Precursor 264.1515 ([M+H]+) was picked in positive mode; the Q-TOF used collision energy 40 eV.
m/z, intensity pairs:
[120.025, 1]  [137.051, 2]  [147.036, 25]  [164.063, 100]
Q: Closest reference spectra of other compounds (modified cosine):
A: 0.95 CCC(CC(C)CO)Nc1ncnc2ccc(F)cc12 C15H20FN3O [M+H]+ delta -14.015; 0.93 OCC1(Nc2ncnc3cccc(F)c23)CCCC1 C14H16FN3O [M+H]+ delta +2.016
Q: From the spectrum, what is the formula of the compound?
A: C14H18FN3O
Q: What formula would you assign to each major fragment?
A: 164.063 C8H7FN3+, 147.036 C8H4FN2+
Q: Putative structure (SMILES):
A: CC(C)C(CCO)Nc1ncnc2ccc(F)cc12
